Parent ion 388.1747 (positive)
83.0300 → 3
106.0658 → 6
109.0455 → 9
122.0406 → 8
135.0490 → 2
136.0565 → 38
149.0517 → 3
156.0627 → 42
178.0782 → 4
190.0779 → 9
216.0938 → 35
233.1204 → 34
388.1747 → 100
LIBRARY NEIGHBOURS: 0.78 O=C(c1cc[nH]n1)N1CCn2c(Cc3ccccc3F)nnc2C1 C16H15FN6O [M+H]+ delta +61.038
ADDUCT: [M+H]+
NEUTRAL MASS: 387.1671
CANDIDATE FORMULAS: C20H20F3N5 (+0.9 ppm), C16H25F4NO5 (+1.4 ppm), C19H28Cl2FN3 (+7.7 ppm), C16H27Cl2N7 (-7.9 ppm); 83 CHNOPSFCl formulas within 10 ppm
FORMULA: C20H20F3N5
SMILES: CC(NC1CCc2nnc(-c3ccc(F)cc3)n2C1)c1ccc(C(F)F)nc1
INSTRUMENT: Bruker timsTOF Pro 2
COLLISION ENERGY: stepped 20/40/60 eV
CCS: 181.0
